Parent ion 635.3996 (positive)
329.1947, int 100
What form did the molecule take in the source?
[2M+Na]+
Top-ranked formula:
C16H26N4O2
Instrument:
Bruker timsTOF Pro 2
Which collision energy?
20/40/60 eV combined
Collision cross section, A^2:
246.1
